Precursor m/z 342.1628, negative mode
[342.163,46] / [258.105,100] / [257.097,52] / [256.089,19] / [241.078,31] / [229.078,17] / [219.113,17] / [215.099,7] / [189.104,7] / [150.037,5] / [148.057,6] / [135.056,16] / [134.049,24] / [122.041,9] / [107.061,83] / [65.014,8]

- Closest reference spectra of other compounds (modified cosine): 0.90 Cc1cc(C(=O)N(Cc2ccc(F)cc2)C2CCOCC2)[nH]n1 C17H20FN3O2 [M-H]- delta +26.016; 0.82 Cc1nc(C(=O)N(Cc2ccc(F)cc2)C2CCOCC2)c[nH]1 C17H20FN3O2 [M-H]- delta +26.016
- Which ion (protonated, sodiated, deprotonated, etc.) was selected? [M-H]-
- Monoisotopic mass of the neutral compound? 343.1696
- Which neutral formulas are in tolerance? C19H22FN3O2 (+1.4 ppm), C11H27ClFN7S (-6.0 ppm), C10H26ClN7O4 (-9.9 ppm); 44 CHNOPSFCl formulas within 10 ppm
- Chemical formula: C19H22FN3O2
- What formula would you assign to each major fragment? 258.105 C14H13FN3O-; 256.089 C14H11FN3O-; 241.078 C14H10FN2O-; 134.049 C7H6N2O-; 107.061 C6H7N2-
- Index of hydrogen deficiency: 10
- Notes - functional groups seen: amide, benzene ring, pyrazole, aryl fluoride
- Give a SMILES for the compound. O=C(c1cc(C2CC2)[nH]n1)N(Cc1ccc(F)cc1)C1CCOCC1
- Instrument: Bruker timsTOF Pro 2
- Collision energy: 40 eV
- Collision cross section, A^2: 189.6
